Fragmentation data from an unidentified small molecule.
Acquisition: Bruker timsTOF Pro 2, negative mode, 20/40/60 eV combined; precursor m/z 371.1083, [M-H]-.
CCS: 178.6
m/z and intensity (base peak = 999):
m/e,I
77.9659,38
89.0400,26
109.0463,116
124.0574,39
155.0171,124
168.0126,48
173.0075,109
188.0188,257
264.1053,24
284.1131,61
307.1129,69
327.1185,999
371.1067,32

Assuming [M-H]-, what neutral mass results? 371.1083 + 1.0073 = 372.1156 Da.
Of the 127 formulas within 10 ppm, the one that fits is C16H21FN2O5S (+0.1 ppm, RDBE 7).
Fragment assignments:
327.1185 C15H20FN2O3S-, loss of carbon dioxide (CO2)
188.0188 C7H7FNO2S-, loss of C9H13NO3
173.0075 C7H6FO2S-, loss of C9H14N2O3
155.0171 C7H7O2S-, loss of C9H13FN2O3
109.0463 C7H6F-, loss of C9H14N2O5S
Cleaved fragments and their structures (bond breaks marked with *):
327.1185 *c1cc(C)cc(S(=O)(=O)N2CCCC(CC(N)=O)CC2)c1F
173.0075 *c1cc(C)cc(S(*)(=O)=O)c1F
109.0463 *c1cc(C)cc(*)c1F
With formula C16H21FN2O5S, the structure that explains the spectrum is Cc1cc(C(=O)O)c(F)c(S(=O)(=O)N2CCCC(CC(N)=O)CC2)c1.
